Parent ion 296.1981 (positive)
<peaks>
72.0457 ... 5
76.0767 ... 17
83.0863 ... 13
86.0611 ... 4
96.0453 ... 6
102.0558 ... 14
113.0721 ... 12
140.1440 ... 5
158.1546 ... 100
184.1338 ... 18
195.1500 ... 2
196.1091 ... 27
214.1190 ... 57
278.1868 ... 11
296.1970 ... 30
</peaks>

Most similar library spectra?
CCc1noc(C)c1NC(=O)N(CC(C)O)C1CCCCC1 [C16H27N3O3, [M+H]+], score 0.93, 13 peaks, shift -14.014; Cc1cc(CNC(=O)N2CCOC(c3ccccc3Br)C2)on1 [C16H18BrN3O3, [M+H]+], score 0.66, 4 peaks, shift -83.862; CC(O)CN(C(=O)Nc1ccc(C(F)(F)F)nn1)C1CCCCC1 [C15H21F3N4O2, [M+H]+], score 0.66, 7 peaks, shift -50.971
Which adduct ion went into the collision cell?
[M+H]+
Top-ranked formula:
C15H25N3O3
Assign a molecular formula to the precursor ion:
C15H26N3O3+
Double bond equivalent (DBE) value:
5
Write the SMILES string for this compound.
Cc1noc(C)c1NC(=O)N(CC(C)O)C1CCCCC1
Instrument:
Bruker timsTOF Pro 2
Energy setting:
stepped 20/40/60 eV
CCS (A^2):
173.6
